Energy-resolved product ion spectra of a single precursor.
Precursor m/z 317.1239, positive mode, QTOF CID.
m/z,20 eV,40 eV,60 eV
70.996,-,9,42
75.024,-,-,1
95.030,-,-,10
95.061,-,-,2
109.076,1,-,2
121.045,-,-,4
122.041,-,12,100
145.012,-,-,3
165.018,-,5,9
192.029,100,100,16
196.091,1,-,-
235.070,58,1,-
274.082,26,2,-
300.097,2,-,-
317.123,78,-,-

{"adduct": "[M+H]+", "fragments": "235.070 C12H12FN2S+, 192.029 C10H7FNS+, 95.030 C6H4F+", "formula": "C16H17FN4S", "smiles": "Cc1cnn(CCNCc2csc(-c3ccc(F)cc3)n2)c1"}
